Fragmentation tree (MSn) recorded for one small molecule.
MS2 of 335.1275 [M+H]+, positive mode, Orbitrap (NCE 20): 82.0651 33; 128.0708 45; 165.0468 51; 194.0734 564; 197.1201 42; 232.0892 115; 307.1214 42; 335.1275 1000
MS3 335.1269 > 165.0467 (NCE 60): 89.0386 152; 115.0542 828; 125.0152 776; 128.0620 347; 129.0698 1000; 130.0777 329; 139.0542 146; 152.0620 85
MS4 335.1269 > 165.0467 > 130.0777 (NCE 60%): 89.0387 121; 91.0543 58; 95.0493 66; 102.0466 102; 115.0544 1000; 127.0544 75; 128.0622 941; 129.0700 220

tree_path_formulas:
C16H20ClN4O2+ -(C6H10N4O2)-> C10H10Cl+ -(Cl)-> C10H10+
1. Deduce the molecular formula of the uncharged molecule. C16H19ClN4O2
2. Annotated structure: O=C(O)Cn1cc(CCN2CCCC2c2cccc(Cl)c2)nn1
